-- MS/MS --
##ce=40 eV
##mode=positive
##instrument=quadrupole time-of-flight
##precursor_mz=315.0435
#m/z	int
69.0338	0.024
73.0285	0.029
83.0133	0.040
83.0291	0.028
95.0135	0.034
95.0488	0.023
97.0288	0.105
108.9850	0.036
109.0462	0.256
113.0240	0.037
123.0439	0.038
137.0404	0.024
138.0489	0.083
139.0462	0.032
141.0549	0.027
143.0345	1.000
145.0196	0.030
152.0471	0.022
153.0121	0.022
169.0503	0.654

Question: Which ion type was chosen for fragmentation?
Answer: [M+H]+
Question: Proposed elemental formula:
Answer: C14H12ClFO5
Question: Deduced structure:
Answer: O=c1cc(CO)occ1OCCOc1ccc(Cl)c(F)c1
Question: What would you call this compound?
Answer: 5-[2-(4-chloro-3-fluorophenoxy)ethoxy]-2-(hydroxymethyl)-4H-pyran-4-one
